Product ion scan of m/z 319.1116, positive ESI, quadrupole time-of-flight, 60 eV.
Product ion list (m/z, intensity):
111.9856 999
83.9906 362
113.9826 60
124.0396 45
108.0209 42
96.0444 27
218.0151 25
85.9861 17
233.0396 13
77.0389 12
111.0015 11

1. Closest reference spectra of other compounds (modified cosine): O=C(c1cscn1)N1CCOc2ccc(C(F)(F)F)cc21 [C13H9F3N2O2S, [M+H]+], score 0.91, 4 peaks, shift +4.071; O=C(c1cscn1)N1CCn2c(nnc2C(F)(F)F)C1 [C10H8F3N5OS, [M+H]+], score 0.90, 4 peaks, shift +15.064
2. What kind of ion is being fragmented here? [M+H]+
3. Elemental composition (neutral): C16H18N2O3S
4. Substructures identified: amide; methoxy; benzene ring; thiazole
5. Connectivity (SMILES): COc1ccc(NC(=O)c2cscn2)cc1OC1CCCC1
